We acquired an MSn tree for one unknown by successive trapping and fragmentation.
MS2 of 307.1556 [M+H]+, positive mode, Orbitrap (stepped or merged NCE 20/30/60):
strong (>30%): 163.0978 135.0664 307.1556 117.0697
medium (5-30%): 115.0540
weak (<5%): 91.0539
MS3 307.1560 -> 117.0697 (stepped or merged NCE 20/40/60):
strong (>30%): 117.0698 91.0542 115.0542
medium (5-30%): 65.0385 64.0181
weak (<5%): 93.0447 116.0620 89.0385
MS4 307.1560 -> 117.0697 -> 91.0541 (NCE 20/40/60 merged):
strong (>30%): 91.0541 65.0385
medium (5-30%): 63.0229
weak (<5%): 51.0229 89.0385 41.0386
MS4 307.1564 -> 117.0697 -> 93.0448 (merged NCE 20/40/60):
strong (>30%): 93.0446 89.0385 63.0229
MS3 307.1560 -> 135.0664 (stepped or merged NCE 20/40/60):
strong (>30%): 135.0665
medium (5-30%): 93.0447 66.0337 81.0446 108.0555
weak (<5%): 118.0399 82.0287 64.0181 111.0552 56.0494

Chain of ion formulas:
C18H19N4O+ -(C9H10N4O)-> C9H9+ -(C2H2)-> C7H7+
C18H19N4O+ -(C12H12O)-> C6H7N4+
Best-fit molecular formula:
C18H18N4O
Structural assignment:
CCn1c(NC(=O)C2Cc3ccccc3C2)nc2cccnc21
